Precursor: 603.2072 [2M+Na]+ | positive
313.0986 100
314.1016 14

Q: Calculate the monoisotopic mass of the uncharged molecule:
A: 290.1089
Q: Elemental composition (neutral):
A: C15H18N2O2S
Q: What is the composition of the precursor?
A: C30H36N4NaO4S2+
Q: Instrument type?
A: Bruker timsTOF Pro 2
Q: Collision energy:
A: 40 eV
Q: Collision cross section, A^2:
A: 233.6
